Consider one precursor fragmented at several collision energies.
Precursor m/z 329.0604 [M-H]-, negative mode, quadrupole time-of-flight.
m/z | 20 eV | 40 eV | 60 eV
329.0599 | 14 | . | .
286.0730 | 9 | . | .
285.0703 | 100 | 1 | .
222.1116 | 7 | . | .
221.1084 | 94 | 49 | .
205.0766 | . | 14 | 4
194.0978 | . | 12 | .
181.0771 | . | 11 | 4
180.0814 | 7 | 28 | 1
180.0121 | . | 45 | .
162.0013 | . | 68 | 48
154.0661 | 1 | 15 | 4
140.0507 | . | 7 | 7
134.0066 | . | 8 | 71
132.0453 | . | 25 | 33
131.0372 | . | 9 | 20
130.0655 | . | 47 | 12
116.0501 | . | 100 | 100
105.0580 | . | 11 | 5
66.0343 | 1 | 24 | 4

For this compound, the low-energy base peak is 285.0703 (C15H13N2O2S-) and the high-energy base peak is 116.0501 (C8H6N-).
{"fragments": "285.0703 C15H13N2O2S-; 180.0121 C8H6NO2S-; 162.0013 C8H4NOS-; 134.0066 C7H4NS-; 132.0453 C8H6NO-; 116.0501 C8H6N-; 105.0580 C7H7N-", "formula": "C16H14N2O4S", "smiles": "Cc1cc(C#N)ccc1S(=O)(=O)Nc1cccc(CC(=O)O)c1"}
